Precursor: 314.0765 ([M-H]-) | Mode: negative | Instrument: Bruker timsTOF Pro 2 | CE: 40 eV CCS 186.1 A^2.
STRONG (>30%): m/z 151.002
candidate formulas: C16H14FN3OS (-1.2 ppm), C18H18ClNS (-3.4 ppm), C10H13N5O7 (+7.2 ppm), C16H17N3S2 (-8.3 ppm); 56 CHNOPSFCl formulas within 10 ppm
formula: C16H14FN3OS
fragments: 151.002 C8H4FS-
smiles: O=C(NC1CCc2nccn2C1)c1cc2c(F)cccc2s1
name: 4-fluoro-N-{5H,6H,7H,8H-imidazo[1,2-a]pyridin-6-yl}-1-benzothiophene-2-carboxamide
